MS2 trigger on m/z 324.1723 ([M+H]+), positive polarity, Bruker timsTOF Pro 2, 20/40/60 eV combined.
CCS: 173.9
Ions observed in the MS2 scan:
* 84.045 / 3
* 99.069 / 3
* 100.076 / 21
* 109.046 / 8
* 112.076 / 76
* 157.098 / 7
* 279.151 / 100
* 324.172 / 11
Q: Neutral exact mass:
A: 323.1645
Q: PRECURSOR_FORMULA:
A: C16H23FN3O3+
Q: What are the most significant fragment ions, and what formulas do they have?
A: 279.151 C15H20FN2O2+; 157.098 C7H13N2O2+; 112.076 C6H10NO+; 109.046 C7H6F+; 100.076 C5H10NO+
Q: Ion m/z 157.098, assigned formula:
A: C7H13N2O2+
Q: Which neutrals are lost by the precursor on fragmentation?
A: CH3NO (formamide (or NH3 + CO)) to 279.151
Q: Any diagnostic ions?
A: 109.046 = fluorobenzyl, 100.076 = methylene-morpholinium
Q: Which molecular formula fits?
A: C16H22FN3O3
Q: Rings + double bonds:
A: 7
Q: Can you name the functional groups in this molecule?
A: amide, tertiary amine, benzene ring, morpholine, aryl fluoride
Q: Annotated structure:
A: CC1OCCN(CC(=O)N(C)Cc2ccc(F)cc2)C1C(N)=O
Q: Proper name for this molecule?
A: (2R,3S)-4-({[(4-fluorophenyl)methyl](methyl)carbamoyl}methyl)-2-methylmorpholine-3-carboxamide
